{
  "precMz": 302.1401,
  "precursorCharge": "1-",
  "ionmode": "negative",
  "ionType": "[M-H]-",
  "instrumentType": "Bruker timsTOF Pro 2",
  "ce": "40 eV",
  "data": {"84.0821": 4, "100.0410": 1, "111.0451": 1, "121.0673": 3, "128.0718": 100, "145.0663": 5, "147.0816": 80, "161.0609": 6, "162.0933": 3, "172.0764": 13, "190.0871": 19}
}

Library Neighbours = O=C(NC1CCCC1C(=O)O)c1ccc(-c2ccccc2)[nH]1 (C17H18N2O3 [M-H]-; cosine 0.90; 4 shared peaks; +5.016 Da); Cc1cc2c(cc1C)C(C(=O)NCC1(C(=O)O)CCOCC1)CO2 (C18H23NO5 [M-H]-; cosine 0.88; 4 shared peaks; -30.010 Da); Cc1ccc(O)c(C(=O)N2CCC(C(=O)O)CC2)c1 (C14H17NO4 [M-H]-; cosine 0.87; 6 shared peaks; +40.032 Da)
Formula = C17H21NO4
Fragments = 190.0871 C11H12NO2-, 172.0764 C11H10NO-, 161.0609 C10H9O2-, 147.0816 C10H11O-, 128.0718 C6H10NO2-
Groups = carboxylic acid; amide; benzene ring
Smiles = Cc1cc2c(cc1C)C(C(=O)NC1(CC(=O)O)CCC1)CO2
